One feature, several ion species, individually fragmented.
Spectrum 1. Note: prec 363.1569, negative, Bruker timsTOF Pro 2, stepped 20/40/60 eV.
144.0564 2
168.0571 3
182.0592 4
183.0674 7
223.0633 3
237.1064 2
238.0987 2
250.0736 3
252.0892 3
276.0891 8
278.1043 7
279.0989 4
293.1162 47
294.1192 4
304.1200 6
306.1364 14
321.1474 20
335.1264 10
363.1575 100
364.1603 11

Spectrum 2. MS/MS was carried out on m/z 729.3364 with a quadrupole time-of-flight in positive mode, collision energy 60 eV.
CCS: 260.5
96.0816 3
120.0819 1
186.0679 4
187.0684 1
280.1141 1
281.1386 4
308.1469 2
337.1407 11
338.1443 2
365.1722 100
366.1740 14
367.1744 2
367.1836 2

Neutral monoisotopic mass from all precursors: 364.1642 from 363.1569 as [M-H]-; 364.1646 from 729.3364 as [2M+H]+.
{"formula": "C19H20N6O2", "fragments": "from the [M-H]- precursor, 335.1264 C17H15N6O2-; 321.1474 C17H17N6O-; 293.1162 C15H13N6O-; 279.0989 C14H11N6O-; 183.0674 C10H7N4-", "smiles": "Cc1nnc(C23CCC2CCN3C(=O)Cc2ccc(-n3cnnc3)cc2)o1"}
